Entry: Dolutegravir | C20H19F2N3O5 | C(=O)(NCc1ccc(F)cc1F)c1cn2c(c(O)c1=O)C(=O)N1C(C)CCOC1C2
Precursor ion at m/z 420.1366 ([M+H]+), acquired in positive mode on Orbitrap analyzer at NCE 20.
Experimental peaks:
large:
420.1372 [C20H20F2N3O5+], 295.0931, 127.0353 [C7H5F2+]
medium:
377.1317 [C19H19F2N2O4+]
small:
190.0412
